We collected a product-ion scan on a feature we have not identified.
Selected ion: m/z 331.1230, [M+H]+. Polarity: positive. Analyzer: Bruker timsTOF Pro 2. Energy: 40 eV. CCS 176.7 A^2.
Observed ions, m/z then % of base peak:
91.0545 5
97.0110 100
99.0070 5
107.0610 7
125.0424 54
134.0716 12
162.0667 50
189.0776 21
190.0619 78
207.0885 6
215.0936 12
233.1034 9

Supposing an [M+H]+ ion, M works out to 331.1230 - 1.0073 = 330.1157 Da.
At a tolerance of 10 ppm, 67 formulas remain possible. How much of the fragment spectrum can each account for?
C13H19FN4O3S -1.4 ppm, 100%
C16H18N4O2S +2.0 ppm, 100%
C13H16F2N4O4 +5.3 ppm, 100%
Same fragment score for C16H18N4O2S and C13H16F2N4O4; reported formula C16H18N4O2S (error +2.0 ppm, RDBE 10).
Given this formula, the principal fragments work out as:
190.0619 C9H8N3O2+, loss of C7H11NS
189.0776 C9H9N4O+, loss of C7H10OS
162.0667 C8H8N3O+, loss of C8H11NOS
125.0424 C7H9S+, loss of C9H10N4O2
97.0110 C5H5S+, loss of C11H14N4O2
Fragment-to-structure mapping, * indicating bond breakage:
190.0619 *C(=O)c1cc(C)nc2c1c(=O)[nH]n2C
162.0667 *c1cc(C)nc2c1c(=O)[nH]n2C
125.0424 *C(C)Cc1cccs1
97.0110 *Cc1cccs1
Identified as Cc1cc(C(=O)NC(C)Cc2cccs2)c2c(=O)[nH]n(C)c2n1 (molecular formula C16H18N4O2S).
